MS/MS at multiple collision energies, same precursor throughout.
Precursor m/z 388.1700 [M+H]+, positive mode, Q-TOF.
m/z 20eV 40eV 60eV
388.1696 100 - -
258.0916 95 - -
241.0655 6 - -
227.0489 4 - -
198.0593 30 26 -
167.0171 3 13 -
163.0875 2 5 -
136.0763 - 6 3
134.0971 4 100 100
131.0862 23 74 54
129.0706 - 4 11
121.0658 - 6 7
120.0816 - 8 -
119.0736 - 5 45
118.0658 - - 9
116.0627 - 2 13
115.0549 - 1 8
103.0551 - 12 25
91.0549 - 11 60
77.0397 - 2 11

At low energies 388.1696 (C20H26N3O3S+) dominates the spectrum; 134.0971 (C9H12N+) does so at high energies.
Q: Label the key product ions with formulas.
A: 258.0916 C18H12NO+, 198.0593 C9H12NO2S+, 167.0171 C8H7O2S+, 134.0971 C9H12N+, 131.0862 C10H11+, 129.0706 C10H9+, 119.0736 C8H9N+, 116.0627 C9H8+
Q: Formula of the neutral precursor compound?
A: C20H25N3O3S
Q: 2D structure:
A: CNS(=O)(=O)c1ccc(C(C)NC(=O)NC2(C)Cc3ccccc3C2)cc1
